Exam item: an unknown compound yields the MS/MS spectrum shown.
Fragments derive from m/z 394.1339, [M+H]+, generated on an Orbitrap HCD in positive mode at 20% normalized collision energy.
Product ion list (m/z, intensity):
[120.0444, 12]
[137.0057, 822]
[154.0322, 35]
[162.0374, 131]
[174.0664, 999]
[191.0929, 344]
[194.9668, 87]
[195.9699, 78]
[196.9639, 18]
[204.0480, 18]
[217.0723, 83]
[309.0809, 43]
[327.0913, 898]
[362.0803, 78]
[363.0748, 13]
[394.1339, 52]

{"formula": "C20H19N5O2S", "smiles": "O=C(CC(c1ccsc1)n1cccc1)NCCc1nc(-c2ccccn2)no1"}
